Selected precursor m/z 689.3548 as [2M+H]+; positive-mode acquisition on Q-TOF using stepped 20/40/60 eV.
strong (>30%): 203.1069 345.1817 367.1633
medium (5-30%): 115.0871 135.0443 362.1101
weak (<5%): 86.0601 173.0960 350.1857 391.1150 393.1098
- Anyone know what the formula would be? C19H24N2O4
- Structure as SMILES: O=C1CCN(C(=O)C2(c3ccc4c(c3)OCO4)CCCCC2)CCN1
